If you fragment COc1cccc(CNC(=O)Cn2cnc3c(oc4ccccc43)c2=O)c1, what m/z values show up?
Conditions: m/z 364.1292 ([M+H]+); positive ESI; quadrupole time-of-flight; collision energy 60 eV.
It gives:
77.039  255 [C6H5+], 78.046  134 [C6H6+], 89.039  89 [C7H5+], 91.055  626 [C7H7+], 104.050  95 [C7H6N+], 109.065  86 [C7H9O+], 114.035  114 [C8H4N+], 116.050  82 [C8H6N+], 121.066  1000 [C8H9O+], 132.045  110 [C8H6NO+], 144.045  144 [C9H6NO+], 169.040  767 [C10H5N2O+], 170.024  210 [C10H4NO2+], 172.041  85, 187.051  537 [C10H7N2O2+], 199.051  104 [C11H7N2O2+]
